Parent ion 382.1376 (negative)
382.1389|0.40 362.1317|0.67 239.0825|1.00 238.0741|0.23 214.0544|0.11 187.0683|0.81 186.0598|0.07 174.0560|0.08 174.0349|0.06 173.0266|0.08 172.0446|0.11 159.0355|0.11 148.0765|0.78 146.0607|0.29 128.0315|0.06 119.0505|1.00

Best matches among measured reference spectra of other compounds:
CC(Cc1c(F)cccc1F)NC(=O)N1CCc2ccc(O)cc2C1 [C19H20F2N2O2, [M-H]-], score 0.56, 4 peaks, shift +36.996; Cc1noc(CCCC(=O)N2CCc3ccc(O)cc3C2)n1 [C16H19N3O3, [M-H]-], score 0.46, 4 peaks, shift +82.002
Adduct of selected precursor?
[M-H]-
What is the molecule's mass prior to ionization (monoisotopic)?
383.1445
Give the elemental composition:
C21H19F2N3O2
Write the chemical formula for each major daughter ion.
362.1317 C21H17FN3O2-; 239.0825 C14H11N2O2-; 238.0741 C14H10N2O2-; 214.0544 C12H7FN2O-; 172.0446 C10H5FN2-; 148.0765 C9H10NO-; 146.0607 C9H8NO-; 119.0505 C8H7O-
Write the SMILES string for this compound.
Cc1nn(-c2ccc(F)cc2F)c(C)c1C(=O)N1CCc2ccc(O)cc2C1
Instrument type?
Bruker timsTOF Pro 2
Collision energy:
40 eV
CCS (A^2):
183.9
